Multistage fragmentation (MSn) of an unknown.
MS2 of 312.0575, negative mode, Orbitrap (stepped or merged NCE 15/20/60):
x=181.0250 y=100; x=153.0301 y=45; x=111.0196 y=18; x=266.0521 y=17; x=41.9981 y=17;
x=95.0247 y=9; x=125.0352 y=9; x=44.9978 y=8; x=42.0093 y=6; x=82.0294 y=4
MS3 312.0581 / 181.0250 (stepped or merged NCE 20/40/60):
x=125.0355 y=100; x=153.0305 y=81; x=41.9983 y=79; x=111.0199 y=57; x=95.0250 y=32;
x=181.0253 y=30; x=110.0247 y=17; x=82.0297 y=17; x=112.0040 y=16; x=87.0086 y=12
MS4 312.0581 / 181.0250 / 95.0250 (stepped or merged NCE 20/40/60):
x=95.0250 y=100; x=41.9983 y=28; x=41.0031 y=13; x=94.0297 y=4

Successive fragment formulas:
C10H10N5O7-, minus C3H5N3O3 gives C7H5N2O4-, minus C3H2O3 gives C4H3N2O-
Q: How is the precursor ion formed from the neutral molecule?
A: [M+HCOO]-
Q: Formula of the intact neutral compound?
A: C9H9N5O5
Q: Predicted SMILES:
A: O1C2C(Oc3nc(=O)ccn32)C(O)C1(CO)N=[N+]=[N-]
